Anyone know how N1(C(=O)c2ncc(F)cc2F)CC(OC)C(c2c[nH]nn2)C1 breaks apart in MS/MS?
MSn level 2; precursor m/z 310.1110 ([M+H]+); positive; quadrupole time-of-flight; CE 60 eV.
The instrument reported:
79.042	31
80.050	67	C5H6N+
94.009	36	C5HFN+
107.061	89	C6H7N2+
108.068	58
114.016	999	C5H2F2N+
132.026	61
200.062	41
CCS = 163.2
